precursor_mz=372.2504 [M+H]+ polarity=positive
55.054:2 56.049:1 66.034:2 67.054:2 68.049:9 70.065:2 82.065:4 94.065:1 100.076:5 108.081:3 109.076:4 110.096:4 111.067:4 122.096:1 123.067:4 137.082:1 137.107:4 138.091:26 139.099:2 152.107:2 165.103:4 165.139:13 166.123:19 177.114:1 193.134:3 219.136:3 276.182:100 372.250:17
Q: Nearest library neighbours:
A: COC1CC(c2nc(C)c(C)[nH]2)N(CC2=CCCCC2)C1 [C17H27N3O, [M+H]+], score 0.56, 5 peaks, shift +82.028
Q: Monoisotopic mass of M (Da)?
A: 371.2434
Q: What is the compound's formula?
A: C19H29N7O
Q: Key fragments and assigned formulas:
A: 276.182 C14H22N5O+, 166.123 C10H16NO+, 138.091 C8H12NO+
Q: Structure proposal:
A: Cc1cc(C)n(Cc2nnc(N3CCC(N4CCCCC4=O)CC3)n2C)n1
Q: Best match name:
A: 1'-{5-[(3,5-dimethyl-1H-pyrazol-1-yl)methyl]-4-methyl-4H-1,2,4-triazol-3-yl}-[1,4'-bipiperidin]-2-one
Q: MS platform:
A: Orbitrap ID-X, MSn scans merged into one pseudo-MS2
Q: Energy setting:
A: stepped or merged NCE 20/30/40/60
